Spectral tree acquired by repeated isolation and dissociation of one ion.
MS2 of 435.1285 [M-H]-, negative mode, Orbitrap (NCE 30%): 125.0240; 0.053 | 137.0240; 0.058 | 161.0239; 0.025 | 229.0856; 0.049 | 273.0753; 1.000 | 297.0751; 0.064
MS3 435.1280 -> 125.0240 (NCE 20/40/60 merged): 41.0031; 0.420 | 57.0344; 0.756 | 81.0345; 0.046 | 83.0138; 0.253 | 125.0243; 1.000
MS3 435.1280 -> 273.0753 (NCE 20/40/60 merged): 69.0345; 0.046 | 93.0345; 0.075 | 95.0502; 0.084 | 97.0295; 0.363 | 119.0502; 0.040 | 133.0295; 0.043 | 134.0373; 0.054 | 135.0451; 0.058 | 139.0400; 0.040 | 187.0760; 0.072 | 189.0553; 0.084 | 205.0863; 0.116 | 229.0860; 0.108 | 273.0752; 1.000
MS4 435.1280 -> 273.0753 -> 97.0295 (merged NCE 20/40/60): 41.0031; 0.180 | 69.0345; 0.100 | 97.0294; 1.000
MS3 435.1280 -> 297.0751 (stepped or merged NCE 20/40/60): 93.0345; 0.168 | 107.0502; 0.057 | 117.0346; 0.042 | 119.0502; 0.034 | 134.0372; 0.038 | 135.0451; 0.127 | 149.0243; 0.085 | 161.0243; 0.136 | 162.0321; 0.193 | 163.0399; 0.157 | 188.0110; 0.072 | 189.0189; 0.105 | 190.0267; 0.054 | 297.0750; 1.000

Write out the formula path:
C21H23O10- -(C15H18O7)-> C6H5O3-
C21H23O10- -(C6H10O5)-> C15H13O5- -(C10H8O3)-> C5H5O2-
C21H23O10- -(C4H10O5)-> C17H13O5-
Which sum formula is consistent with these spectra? C21H24O10. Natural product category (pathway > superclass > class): Shikimates and Phenylpropanoids > Flavonoids > Flavan-3-ols. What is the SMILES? OCC1OC(Oc2cc(O)c3c(c2)OC(c2ccc(O)cc2)C(O)C3)C(O)C(O)C1O. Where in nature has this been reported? Wisteria floribunda.
